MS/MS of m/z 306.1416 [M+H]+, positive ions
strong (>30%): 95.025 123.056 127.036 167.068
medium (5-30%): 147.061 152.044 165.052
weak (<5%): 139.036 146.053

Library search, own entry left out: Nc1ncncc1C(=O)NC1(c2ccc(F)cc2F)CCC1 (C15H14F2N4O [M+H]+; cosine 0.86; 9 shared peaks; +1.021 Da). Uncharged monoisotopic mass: 305.1340. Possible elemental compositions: C16H17F2N3O (+1.2 ppm), C13H18F3N3O2 (-2.6 ppm), C14H22F2NO2P (-4.3 ppm), C10H20ClN7O2 (-7.8 ppm); 26 CHNOPSFCl formulas within 10 ppm. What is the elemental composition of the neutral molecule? C16H17F2N3O. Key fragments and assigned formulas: 167.068 C10H9F2+, 152.044 C9H6F2+, 127.036 C7H5F2+, 123.056 C6H7N2O+, 95.025 C4H3N2O+. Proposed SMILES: CCn1cc(C(=O)NC(c2cc(F)ccc2F)C2CC2)cn1. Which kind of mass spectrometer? Bruker timsTOF Pro 2. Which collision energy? 40 eV. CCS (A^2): 171.1.
